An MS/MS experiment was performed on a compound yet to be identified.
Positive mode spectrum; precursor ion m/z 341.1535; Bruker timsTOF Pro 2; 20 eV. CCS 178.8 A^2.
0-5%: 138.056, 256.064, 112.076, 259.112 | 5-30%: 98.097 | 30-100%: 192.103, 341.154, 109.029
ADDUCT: [M+H]+
FORMULA: C16H24N2O4S
SMILES: Cc1ccc(C(=O)N2CCC(S(=O)(=O)N3CCCCC3)CC2)o1
